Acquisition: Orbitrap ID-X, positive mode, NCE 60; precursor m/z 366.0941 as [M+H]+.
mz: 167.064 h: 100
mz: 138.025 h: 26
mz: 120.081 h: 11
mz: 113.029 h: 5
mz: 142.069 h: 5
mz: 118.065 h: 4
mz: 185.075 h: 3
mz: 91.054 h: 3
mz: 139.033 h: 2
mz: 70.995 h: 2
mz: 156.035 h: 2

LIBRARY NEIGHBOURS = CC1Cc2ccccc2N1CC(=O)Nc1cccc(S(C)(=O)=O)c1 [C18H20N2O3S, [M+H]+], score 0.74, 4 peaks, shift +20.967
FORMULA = C16H19N3O3S2
FRAGMENTS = 167.064 C8H11N2S+, 138.025 C6H6N2S+, 120.081 C8H10N+
DIAGNOSTIC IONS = 91.054 = benzyl/tropylium
SMILES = CCCc1nc(C)c(C(=O)NS(=O)(=O)N2CCc3ccccc32)s1
